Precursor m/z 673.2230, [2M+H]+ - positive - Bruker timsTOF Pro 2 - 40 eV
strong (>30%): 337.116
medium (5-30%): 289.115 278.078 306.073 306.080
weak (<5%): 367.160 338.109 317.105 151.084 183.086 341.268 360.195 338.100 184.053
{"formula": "C17H15F3N2O2", "fragments": "289.115 C16H15F2N2O+", "groups": "amide; benzene ring; trifluoromethyl", "smiles": "CNC(=O)Cc1ccc(NC(=O)c2ccc(C(F)(F)F)cc2)cc1", "name": "N-{4-[(methylcarbamoyl)methyl]phenyl}-4-(trifluoromethyl)benzamide"}
